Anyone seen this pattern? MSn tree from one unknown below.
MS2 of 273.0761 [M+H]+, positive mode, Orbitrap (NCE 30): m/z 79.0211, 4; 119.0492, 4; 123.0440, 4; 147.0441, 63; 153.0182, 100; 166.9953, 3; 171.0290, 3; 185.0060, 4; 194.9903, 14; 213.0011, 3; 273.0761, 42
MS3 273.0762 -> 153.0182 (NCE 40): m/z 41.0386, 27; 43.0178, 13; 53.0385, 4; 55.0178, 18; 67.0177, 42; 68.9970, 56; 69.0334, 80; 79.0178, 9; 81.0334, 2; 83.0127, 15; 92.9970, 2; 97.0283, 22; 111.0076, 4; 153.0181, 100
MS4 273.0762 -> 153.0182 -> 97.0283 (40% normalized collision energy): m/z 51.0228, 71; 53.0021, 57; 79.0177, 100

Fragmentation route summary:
C15H13O5+ -(C8H8O)-> C7H5O4+ -(C2O2)-> C5H5O2+
Molecular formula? C15H12O5
Classify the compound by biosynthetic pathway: Shikimates and Phenylpropanoids > Flavonoids
Which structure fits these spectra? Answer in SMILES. Oc1cc(O)cc(O)c1C(=O)C=Cc1ccc(O)cc1
Substance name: naringenin chalcone
